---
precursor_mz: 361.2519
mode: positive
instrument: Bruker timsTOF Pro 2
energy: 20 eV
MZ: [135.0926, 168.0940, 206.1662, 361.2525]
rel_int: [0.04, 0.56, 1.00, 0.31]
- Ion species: [M+H]+
- Candidate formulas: C18H36N2O3S (-0.1 ppm), C18H33F5O (-1.5 ppm), C19H29FN6 (+2.4 ppm); 17 CHNOPSFCl formulas within 10 ppm
- Molecular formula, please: C19H29FN6
- Interpret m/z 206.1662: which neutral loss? C7H10FN3
- Which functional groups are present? tertiary amine, piperidine, pyrazole, pyrimidine, aryl fluoride
- Propose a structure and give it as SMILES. CCc1ncnc(N(C)CC2CCCN(CC)C2c2cnn(C)c2)c1F
